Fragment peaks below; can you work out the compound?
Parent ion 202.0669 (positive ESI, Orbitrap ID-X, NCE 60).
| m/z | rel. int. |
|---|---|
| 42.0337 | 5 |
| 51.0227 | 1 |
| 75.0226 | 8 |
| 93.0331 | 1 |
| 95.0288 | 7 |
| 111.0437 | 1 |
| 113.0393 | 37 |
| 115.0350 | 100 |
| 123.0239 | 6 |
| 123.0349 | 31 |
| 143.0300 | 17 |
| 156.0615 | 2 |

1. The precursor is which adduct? [M+H]+
2. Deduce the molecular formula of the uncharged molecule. C9H9F2NO2
3. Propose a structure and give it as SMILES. c1c(F)ccc(C(NC)C(=O)O)c1F
